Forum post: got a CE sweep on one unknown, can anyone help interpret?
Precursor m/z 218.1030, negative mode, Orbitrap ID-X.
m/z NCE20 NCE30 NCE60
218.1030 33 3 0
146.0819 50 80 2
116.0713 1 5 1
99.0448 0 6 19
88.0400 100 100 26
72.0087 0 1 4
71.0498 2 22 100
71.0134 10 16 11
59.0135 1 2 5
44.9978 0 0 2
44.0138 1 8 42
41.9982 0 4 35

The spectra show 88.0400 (C3H6NO2-) as the strongest signal at low energy, with 71.0498 (C4H7O-) taking its place at high energy.
Ion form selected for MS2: [M-H]-
Which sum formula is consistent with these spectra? C9H17NO5
Pathway, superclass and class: Amino acids and Peptides > Small peptides > Dipeptides
Propose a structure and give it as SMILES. CC(C)(CO)C(O)C(=O)NCCC(=O)O
Which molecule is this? pantothenic acid
Known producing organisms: Caenorhabditis elegans
